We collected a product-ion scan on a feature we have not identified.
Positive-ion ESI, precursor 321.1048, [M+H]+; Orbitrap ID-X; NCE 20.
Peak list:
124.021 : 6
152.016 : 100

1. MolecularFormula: C19H16N2OS
2. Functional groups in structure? amide, thioether, benzene ring, pyridine
3. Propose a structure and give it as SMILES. O=C(CSc1ccccn1)N(c1ccccc1)c1ccccc1
